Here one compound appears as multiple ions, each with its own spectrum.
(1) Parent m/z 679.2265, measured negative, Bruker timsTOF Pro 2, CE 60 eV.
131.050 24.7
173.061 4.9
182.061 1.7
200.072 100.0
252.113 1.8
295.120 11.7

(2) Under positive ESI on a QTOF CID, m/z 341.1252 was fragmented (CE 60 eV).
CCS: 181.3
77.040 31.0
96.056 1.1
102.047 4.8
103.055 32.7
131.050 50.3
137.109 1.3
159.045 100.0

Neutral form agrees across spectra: 340.1169 from 679.2265 as [2M-H]-, 340.1179 from 341.1252 as [M+H]+.
Question: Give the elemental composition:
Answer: C17H16N4O4
Question: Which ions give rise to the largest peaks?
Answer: from the [2M-H]- precursor, 295.120 C16H15N4O2-; 200.072 C12H10NO2-; 173.061 C11H9O2-; 131.050 C9H7O-
Question: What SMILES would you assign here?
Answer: Cc1cccc2c(C(=O)N3Cc4nnc(C)n4CC3C(=O)O)coc12
